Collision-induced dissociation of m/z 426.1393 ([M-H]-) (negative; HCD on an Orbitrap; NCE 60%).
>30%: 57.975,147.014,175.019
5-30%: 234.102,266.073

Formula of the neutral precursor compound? C24H21N5OS
Ion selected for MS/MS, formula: C24H20N5OS-
Which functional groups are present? nitrile; thioether; benzene ring; pyridine
Deduced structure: Cc1[nH]c(=O)c(C#N)c(C)c1CSc1nnc(-c2ccccc2)n1Cc1ccccc1
